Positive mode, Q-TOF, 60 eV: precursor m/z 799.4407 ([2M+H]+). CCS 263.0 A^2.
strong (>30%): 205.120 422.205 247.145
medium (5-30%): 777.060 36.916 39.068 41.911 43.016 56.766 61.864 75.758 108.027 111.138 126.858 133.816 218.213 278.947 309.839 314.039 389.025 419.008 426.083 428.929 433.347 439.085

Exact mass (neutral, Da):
399.2158
Proposed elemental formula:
C22H29N3O4
For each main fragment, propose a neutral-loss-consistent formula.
247.145 C14H19N2O2+; 43.016 C2H3O+
What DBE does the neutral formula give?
10
2D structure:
COc1ccc(C2(c3noc(C4CCCCN4C(C)=O)n3)CCCC2)cc1OC
